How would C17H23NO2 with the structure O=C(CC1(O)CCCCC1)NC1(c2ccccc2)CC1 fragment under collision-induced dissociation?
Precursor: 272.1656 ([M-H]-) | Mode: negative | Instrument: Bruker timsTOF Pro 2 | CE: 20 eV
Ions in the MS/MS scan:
| mass | Height | assignment |
| :-: | :-: | :-: |
| 96.046 | 22 | C5H6NO- |
| 132.081 | 109 | C9H10N- |
| 156.082 | 84 | C11H10N- |
| 159.069 | 37 | C10H9NO- |
| 172.076 | 30 | C11H10NO- |
| 174.092 | 999 | C11H12NO- |
| 272.167 | 64 | C17H22NO2- |
CCS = 169.4
